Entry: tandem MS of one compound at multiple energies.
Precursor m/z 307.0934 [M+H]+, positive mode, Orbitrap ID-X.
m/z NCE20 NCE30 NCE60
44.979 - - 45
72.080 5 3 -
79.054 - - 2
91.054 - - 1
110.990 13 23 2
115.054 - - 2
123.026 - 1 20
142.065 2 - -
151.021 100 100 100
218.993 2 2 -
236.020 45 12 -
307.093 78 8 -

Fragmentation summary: 151.021 C8H7OS+; 123.026 C7H7S+; 44.979 CHS+
Neutral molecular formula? C15H18N2OS2
Deduced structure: CSc1ccccc1C(=O)Nc1nc(C(C)(C)C)cs1
